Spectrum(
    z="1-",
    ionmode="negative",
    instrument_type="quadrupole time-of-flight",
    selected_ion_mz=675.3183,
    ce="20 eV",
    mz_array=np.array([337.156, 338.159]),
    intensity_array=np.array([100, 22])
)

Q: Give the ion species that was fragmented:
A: [2M-H]-
Q: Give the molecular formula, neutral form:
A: C20H22N2O3
Q: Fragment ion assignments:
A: 337.156 C20H21N2O3-
